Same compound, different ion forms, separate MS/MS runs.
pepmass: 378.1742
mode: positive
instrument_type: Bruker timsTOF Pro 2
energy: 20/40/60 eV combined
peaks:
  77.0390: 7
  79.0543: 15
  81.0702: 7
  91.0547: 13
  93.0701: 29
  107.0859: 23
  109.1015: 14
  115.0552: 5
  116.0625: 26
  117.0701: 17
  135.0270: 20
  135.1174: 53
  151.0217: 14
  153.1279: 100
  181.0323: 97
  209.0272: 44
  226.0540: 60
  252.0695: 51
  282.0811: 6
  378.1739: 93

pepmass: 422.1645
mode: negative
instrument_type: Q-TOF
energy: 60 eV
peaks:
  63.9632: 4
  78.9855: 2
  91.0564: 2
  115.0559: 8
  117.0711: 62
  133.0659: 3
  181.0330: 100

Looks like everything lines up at 377.1669 from 378.1742 as [M+H]+; 377.1663 from 422.1645 as [M+HCOO]- neutral.
Formula: C20H27NO4S
Fragments: from the [M+HCOO]- precursor, 181.0330 C9H9O2S-, 133.0659 C9H9O-, 117.0711 C9H9-, 115.0559 C9H7-, 63.9632 O2S-
Smiles: O=C(NC1CCOC2(CCCCC2)C1)C1CCS(=O)(=O)c2ccccc21
